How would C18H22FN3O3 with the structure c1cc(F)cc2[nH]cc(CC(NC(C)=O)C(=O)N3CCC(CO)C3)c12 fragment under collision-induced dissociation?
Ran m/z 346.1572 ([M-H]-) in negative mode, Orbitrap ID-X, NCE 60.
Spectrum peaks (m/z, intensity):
73.0402 (999) | 115.0507 (840) | 98.0242 (649) | 97.0402 (211) | 41.9981 (197) | 127.0870 (171) | 100.0397 (137)
